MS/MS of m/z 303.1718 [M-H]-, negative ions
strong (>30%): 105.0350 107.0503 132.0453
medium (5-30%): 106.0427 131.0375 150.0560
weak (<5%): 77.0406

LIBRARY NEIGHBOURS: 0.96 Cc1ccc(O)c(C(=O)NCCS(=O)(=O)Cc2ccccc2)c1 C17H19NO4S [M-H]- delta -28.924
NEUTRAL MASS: 304.1787
CANDIDATE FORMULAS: C17H24N2O3 (+1.3 ppm), C15H26F2N2S (+2.0 ppm), C14H28N2O3S (-9.8 ppm); 15 CHNOPSFCl formulas within 10 ppm
FORMULA: C17H24N2O3
FRAGMENTS: 150.0560 C8H8NO2-; 132.0453 C8H6NO-; 131.0375 C8H5NO-; 107.0503 C7H7O-; 105.0350 C7H5O-
SMILES: Cc1ccc(O)c(C(=O)NC(CC(N)=O)C2CCCCC2)c1
INSTRUMENT: Bruker timsTOF Pro 2
COLLISION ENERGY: 60 eV
CCS: 178.8
